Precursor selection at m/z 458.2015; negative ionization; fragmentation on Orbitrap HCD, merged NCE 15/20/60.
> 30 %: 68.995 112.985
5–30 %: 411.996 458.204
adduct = [M+Cl]-
neutral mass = 423.2322
formula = C25H30FN3O2
